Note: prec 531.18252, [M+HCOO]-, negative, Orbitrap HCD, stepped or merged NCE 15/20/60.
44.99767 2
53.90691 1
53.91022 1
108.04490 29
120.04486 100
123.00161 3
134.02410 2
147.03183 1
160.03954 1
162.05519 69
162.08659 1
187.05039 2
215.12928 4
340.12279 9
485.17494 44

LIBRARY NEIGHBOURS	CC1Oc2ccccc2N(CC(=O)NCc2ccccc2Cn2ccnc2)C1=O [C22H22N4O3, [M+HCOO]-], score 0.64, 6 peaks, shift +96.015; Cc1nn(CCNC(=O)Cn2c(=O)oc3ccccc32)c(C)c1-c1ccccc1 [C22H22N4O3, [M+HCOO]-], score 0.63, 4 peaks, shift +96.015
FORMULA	C26H26N6O2S
FRAGMENTS	485.17494 C26H25N6O2S-; 340.12279 C17H18N5OS-; 120.04486 C7H6NO-; 108.04490 C6H6NO-
SMILES	c1cc(N2CCN(C)CC2)ccc1Nc1nc(Oc2cccc(NC(=O)C=C)c2)c2sccc2n1
NAME	Olmutinib
